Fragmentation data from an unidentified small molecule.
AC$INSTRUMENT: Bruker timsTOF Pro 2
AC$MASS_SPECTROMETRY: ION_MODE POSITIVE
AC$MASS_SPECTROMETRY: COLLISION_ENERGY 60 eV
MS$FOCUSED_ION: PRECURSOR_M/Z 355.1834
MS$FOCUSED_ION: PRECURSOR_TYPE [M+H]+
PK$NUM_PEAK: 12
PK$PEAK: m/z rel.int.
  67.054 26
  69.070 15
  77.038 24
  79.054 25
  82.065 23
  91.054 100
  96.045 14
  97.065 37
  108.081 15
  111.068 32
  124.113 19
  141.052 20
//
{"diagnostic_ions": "91.054 = benzyl/tropylium; 77.038 = phenyl", "formula": "C18H24F2N2O3", "smiles": "c1cccc(C(NC(=O)N2CC(C)OC3(CCOCC3)C2)C(F)F)c1"}
